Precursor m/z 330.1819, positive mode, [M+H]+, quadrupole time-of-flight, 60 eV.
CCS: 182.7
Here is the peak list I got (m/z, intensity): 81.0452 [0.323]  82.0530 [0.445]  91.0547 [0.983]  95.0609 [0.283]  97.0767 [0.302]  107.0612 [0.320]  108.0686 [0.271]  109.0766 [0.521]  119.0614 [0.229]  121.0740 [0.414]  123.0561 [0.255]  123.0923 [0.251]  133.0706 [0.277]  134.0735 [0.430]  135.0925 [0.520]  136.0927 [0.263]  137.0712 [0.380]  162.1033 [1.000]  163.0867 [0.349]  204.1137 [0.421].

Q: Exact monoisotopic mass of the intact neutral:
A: 329.1739
Q: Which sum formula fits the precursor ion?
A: C18H24N3O3+
Q: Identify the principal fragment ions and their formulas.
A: 162.1033 C9H12N3+, 109.0766 C6H9N2+, 91.0547 C7H7+
Q: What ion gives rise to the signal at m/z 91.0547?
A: C7H7+
Q: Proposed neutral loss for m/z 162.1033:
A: C9H12O3
Q: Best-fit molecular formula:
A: C18H23N3O3
Q: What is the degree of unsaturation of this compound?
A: 9
Q: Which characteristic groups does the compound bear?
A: amide, benzene ring, imidazole
Q: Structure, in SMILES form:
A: CCn1ccnc1C1OCCC1NC(=O)COc1ccc(C)cc1
